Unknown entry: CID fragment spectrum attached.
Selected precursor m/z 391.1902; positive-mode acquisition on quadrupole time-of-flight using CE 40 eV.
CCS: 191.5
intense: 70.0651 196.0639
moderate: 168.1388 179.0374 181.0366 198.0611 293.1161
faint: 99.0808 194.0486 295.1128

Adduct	[M+H]+
Precursor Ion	C20H28ClN4O2+
Diagnostic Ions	70.0651 = pyrrolinium (proline/pyrrolidine immonium)
Formula	C20H27ClN4O2
Rdbe	9
Smiles	Cn1c(CNC(=O)C2CCCN2C(=O)CC(C)(C)C)nc2cccc(Cl)c21
Name	N-[(7-chloro-1-methyl-1H-1,3-benzodiazol-2-yl)methyl]-1-(3,3-dimethylbutanoyl)pyrrolidine-2-carboxamide
